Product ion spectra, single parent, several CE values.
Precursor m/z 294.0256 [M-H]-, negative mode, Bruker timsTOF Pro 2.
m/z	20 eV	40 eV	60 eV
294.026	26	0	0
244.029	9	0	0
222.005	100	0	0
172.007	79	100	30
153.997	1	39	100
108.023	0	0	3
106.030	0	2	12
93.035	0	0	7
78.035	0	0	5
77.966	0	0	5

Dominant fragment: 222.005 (C7H6F2NO3S-) at low energy, 153.997 (C6H4NO2S-) at high energy.
What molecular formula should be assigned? C10H11F2NO5S. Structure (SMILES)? O=C(O)CCNS(=O)(=O)c1ccccc1OC(F)F. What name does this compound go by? 3-[2-(difluoromethoxy)benzenesulfonamido]propanoic acid.
